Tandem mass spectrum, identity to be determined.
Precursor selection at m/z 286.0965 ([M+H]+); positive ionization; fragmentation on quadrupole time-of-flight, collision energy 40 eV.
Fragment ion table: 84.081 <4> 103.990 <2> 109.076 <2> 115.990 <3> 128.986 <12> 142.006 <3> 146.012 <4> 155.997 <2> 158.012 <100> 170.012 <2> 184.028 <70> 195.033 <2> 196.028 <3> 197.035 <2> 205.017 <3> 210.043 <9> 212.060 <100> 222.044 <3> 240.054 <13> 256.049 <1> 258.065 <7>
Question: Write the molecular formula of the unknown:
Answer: C12H16ClN3O3
Question: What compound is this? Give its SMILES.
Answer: CCOc1nc(N2CCC(C(=O)O)CC2)ncc1Cl
